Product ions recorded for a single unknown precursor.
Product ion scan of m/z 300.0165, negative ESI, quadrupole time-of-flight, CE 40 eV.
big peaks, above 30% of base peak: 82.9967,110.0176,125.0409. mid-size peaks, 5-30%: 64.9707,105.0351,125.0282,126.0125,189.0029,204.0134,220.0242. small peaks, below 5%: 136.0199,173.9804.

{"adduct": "[M-H]-", "formula": "C12H12FNO3S2", "name": "4-fluoro-3-methoxy-N-[(thiophen-2-yl)methyl]benzene-1-sulfonamide", "smiles": "COc1cc(S(=O)(=O)NCc2cccs2)ccc1F"}
